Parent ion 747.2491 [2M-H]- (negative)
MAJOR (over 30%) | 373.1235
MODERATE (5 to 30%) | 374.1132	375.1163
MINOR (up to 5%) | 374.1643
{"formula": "C19H22N2O4S", "instrument": "Bruker timsTOF Pro 2", "collision_energy": "40 eV", "ccs": "258.9"}
